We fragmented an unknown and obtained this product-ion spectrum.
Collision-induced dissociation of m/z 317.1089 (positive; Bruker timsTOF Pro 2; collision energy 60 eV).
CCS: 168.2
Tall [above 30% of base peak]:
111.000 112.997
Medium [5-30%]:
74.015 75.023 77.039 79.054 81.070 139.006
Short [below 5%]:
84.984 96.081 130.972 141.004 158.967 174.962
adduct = [M+H]+
formula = C14H21ClN2O2S
groups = tertiary amine; sulfonamide; benzene ring; aryl chloride
smiles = CN(C)C1(CNS(=O)(=O)c2ccccc2Cl)CCCC1
